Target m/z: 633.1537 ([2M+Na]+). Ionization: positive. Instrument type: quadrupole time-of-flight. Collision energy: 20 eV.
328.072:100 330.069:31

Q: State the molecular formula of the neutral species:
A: C16H16ClNO3
Q: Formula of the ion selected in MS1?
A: C32H32Cl2N2NaO6+
